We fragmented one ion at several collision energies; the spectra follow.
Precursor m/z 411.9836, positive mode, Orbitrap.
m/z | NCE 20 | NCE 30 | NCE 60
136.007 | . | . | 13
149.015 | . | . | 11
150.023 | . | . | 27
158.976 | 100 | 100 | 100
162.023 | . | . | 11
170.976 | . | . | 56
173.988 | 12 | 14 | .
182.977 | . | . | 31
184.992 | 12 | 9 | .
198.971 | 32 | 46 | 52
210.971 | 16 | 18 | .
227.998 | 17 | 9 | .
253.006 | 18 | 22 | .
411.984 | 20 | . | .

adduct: [M+H]+
formula: C19H13Cl4NO
smiles: O=C1C(=Cc2ccc(Cl)c(Cl)c2)CNCC1=Cc1ccc(Cl)c(Cl)c1
